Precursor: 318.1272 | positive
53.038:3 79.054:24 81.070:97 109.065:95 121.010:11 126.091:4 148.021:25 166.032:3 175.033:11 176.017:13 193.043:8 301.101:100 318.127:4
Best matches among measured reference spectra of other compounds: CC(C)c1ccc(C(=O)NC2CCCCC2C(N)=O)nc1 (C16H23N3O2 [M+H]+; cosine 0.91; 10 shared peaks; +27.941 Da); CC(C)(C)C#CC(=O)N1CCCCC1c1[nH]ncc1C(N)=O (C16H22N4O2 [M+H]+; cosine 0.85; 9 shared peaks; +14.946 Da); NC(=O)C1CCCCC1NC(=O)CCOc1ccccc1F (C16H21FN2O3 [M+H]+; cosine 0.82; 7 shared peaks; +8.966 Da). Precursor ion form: [M+H]+. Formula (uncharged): C16H19N3O2S. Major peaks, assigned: 301.101 C16H17N2O2S+, 148.021 C8H6NS+, 109.065 C7H9O+, 81.070 C6H9+, 79.054 C6H7+. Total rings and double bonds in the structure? 9. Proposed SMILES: NC(=O)C1CCCCC1NC(=O)Cc1nsc2ccccc12. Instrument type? Orbitrap ID-X. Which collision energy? stepped or merged NCE 15/20/60.
